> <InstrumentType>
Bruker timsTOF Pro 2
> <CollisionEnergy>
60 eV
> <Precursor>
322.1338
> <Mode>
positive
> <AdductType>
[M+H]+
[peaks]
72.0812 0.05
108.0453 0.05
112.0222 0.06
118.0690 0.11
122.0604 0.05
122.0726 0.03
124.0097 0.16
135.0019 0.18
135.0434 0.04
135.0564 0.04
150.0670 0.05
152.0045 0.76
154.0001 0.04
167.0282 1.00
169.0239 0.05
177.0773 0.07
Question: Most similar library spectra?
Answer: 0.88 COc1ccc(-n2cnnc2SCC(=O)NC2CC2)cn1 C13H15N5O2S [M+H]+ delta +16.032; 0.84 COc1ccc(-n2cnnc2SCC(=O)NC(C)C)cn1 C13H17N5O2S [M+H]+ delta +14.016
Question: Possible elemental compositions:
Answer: C14H19N5O2S (+1.8 ppm), C8H21F2N5O4S (-5.3 ppm), C18H21ClFNO (-9.5 ppm); 44 CHNOPSFCl formulas within 10 ppm
Question: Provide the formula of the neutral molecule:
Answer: C14H19N5O2S
Question: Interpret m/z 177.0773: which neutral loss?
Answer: C6H11NOS
Question: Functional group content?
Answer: amide, methoxy, thioether, pyridine
Question: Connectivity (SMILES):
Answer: CCN(CC)C(=O)CSc1nncn1-c1ccc(OC)nc1
